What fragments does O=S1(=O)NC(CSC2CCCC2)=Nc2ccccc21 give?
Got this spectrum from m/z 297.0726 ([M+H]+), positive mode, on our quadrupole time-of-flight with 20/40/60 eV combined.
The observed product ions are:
(297.0730, 0.13)(C13H17N2O2S2+) (231.0068, 0.09) (229.0110, 1.00)(C8H9N2O2S2+) (183.0227, 0.02)(C7H7N2O2S+) (163.0334, 0.03)(C8H7N2S+) (156.0120, 0.14)(C6H6NO2S+) (119.0612, 0.04)(C7H7N2+) (108.0447, 0.14) (92.0498, 0.37) (80.0496, 0.05) (77.0390, 0.02)(C6H5+) (69.0704, 0.02)(C5H9+) (65.0387, 0.03)
